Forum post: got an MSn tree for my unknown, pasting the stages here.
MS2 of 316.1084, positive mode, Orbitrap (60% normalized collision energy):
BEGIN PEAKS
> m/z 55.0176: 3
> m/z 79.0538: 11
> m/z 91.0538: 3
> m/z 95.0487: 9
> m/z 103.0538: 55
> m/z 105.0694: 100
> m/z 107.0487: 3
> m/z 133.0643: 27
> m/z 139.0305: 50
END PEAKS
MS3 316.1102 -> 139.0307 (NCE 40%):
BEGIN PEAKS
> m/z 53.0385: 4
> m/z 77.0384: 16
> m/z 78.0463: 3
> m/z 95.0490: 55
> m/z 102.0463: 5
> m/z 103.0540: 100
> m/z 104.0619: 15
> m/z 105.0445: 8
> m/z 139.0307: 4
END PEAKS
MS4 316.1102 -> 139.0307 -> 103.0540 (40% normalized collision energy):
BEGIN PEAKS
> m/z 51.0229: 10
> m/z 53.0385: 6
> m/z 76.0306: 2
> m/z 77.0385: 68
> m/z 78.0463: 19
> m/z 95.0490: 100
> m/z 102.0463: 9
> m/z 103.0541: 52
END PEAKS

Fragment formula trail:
C18H19ClNO2+ -(C10H11NO2)-> C8H8Cl+ -(ClH)-> C8H7+
Adduct: [M+H]+
Formula: C18H18ClNO2
Smiles: C(=O)(NCCc1cccc(Cl)c1)C1COc2ccccc2C1
